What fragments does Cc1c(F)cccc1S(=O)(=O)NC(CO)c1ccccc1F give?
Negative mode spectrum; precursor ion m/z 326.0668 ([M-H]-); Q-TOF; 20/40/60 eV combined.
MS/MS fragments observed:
less abundant [5 to 30%]: 89.040 326.067. abundant [over 30%]: 109.046 173.007.
CCS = 165.0
